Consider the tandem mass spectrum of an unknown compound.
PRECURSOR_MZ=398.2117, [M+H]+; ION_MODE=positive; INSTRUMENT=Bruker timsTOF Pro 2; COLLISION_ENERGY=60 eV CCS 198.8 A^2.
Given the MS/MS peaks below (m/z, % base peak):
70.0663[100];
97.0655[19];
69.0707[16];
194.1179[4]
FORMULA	C19H31N3O4S
GROUPS	amide; sulfonamide; pyrrolidine
SMILES	S(=O)(=O)(NC1CCCC1)C1CN(C(=O)C2CCCN2C(=O)C2CCCC2)C1
NAME	1-(1-cyclopentanecarbonylpyrrolidine-2-carbonyl)-N-cyclopentylazetidine-3-sulfonamide
